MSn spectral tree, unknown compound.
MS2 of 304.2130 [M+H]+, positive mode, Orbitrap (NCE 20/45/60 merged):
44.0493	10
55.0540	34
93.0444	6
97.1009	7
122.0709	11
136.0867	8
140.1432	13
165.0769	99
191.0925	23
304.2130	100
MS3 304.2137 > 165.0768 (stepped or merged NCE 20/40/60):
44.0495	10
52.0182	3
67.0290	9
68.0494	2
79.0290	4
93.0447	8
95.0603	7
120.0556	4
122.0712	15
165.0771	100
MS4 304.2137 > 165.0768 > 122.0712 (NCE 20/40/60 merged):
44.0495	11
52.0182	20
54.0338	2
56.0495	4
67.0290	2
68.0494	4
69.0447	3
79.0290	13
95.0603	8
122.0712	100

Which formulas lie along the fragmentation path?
C16H26N5O+ -(C9H17N)-> C7H9N4O+ -(CHNO)-> C6H8N3+
Q: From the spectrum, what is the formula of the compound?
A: C16H25N5O
Q: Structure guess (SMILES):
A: NC(=O)c1cc(N2CCN(CC3CCCCC3)CC2)ncn1
